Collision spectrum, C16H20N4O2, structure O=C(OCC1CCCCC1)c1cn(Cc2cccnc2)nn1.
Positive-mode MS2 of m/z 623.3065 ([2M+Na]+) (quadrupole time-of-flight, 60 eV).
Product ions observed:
strong (>30%): 227.0546 323.1477
medium (5-30%): 87.0554 150.0891 183.0644
weak (<5%): 143.0585 171.0572 173.0580 173.1345 188.1067
